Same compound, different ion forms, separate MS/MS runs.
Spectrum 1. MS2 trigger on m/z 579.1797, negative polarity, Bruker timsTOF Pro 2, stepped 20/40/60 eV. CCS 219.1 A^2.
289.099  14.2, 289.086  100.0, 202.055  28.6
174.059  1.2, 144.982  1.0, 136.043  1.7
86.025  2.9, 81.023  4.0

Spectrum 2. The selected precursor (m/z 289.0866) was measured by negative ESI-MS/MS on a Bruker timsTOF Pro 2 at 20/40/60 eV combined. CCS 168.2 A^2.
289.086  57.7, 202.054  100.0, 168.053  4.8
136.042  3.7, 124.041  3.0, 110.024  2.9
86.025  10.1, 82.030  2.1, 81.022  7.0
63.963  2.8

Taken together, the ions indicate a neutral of 290.0935 from 579.1797 as [2M-H]-, 290.0939 from 289.0866 as [M-H]-.
Q: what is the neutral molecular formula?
C11H18N2O5S
Annotate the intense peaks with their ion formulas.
from the [2M-H]- precursor, 289.086 C11H17N2O5S-, 202.055 C8H12NO3S-
Output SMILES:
CC(C)(C)NS(=O)(=O)c1ccc(C(=O)NCCO)o1
